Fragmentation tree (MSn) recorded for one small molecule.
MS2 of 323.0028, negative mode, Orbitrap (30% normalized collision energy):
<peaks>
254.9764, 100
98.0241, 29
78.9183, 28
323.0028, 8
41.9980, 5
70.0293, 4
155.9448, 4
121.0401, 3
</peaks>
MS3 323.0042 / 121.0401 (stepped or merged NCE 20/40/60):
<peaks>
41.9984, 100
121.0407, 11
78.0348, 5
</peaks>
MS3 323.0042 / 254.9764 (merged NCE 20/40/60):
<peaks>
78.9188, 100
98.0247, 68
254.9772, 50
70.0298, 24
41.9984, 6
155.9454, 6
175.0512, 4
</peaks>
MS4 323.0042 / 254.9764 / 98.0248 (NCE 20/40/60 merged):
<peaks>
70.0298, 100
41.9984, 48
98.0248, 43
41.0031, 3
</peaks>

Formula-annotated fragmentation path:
C13H12BrN2O3-, minus C7H7BrO2 gives C6H5N2O-
C13H12BrN2O3-, minus C4H4O gives C9H8BrN2O2-, minus C5H4BrN gives C4H4NO2-
Give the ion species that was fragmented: [M-H]-
What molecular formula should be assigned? C13H13BrN2O3
Proposed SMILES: CC(O)(CNC(=O)c1cncc(Br)c1)c1ccco1
